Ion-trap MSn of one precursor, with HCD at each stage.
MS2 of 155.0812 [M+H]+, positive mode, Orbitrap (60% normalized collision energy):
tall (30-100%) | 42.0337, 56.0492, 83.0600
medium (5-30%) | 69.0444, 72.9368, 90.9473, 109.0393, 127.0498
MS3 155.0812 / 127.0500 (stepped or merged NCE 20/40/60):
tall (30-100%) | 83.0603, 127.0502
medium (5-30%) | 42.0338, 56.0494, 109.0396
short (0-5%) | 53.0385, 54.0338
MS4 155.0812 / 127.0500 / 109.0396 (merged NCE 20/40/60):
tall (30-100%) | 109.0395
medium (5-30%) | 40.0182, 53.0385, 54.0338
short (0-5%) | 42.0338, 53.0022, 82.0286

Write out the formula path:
C7H11N2O2+, minus C2H4 gives C5H7N2O2+, minus H2O gives C5H5N2O+
Question: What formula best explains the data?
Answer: C7H10N2O2
Question: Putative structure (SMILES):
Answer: CCn1ncc(C(=O)O)c1C
